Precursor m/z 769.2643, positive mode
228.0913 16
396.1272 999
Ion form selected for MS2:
[2M+Na]+
From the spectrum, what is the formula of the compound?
C18H20FN5OS
Predicted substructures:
amide; benzene ring; thiazole; aryl fluoride
Structure, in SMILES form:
CCCc1nc(C(=O)NC(CC)c2nccs2)nn1-c1ccccc1F
Instrument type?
Bruker timsTOF Pro 2
Collision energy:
60 eV
CCS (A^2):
284.2
